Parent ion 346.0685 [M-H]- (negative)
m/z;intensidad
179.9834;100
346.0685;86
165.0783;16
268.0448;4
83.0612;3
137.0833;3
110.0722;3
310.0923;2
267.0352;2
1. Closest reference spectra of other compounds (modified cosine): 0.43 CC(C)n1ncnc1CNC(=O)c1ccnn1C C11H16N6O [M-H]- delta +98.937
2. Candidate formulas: C15H19ClFNO3S (-0.1 ppm), C13H13ClF3N5O (-0.9 ppm), C11H17F4N3OS2 (+2.5 ppm), C10H14ClF4N5O2 (-4.1 ppm), C13H16ClF2N5S (-7.3 ppm); 98 CHNOPSFCl formulas within 10 ppm
3. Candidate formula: C13H13ClF3N5O
4. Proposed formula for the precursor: C13H12ClF3N5O-
5. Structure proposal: CC(C)n1ncnc1CNC(=O)c1ncc(C(F)(F)F)cc1Cl
6. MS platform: Bruker timsTOF Pro 2
7. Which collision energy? stepped 20/40/60 eV
8. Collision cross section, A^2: 173.5
